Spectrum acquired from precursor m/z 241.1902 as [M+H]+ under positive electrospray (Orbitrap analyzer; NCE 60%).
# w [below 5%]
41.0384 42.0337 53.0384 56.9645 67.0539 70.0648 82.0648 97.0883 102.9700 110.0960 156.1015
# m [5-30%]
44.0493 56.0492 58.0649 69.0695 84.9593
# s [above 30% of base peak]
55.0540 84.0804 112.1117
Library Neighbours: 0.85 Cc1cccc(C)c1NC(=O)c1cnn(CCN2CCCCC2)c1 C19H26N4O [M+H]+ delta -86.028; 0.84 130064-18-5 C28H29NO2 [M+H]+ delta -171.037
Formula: C13H24N2O2
Fragments: 156.1015 C8H14NO2+; 112.1117 C7H14N+; 84.0804 C5H10N+; 69.0695 C5H9+; 58.0649 C3H8N+; 56.0492 C3H6N+; 55.0540 C4H7+; 44.0493 C2H6N+
Rdbe: 3
Smiles: OC(=O)C1CCN(C2CCN(CC)CC2)CC1
